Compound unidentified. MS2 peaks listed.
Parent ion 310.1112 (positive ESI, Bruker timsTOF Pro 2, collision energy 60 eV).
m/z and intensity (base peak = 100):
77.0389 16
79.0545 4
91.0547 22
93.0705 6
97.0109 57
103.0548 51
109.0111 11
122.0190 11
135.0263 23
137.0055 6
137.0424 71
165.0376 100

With [M+H]+ as the ion type, we get M = 310.1112 - 1.0073 = 309.1039.
Of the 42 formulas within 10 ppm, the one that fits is C15H19NO4S (+1.4 ppm, RDBE 7).
Observed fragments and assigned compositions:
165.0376 C9H9OS+, loss of C6H11NO3
137.0424 C8H9S+, loss of C7H11NO4
135.0263 C8H7S+, loss of C7H13NO4
122.0190 C7H6S+, loss of C8H14NO4
109.0111 C6H5S+, loss of C9H15NO4
97.0109 C5H5S+, loss of C10H15NO4
77.0389 C6H5+, loss of C9H15NO4S
Solution: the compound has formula C15H19NO4S and SMILES O=C(O)CC1CN(C(=O)c2csc3c2CCCC3)CCO1.
Stereoisomers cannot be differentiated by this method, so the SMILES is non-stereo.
